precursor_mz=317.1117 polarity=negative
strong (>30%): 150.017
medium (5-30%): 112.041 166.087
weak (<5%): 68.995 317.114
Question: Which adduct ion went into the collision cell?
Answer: [M-H]-
Question: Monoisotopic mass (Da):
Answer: 318.1191
Question: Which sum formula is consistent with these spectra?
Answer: C14H17F3N2O3
Question: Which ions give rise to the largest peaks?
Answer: 166.087 C9H12NO2-; 150.017 C5H3F3NO-; 112.041 C5H6NO2-
Question: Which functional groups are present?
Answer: amide, alcohol, trifluoromethyl
Question: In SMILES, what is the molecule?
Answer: Cc1noc(C(F)(F)F)c1C(=O)NCC1(C2(O)CCC2)CC1
Question: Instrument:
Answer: Bruker timsTOF Pro 2
Question: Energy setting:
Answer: 20 eV
Question: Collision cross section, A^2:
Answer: 173.9
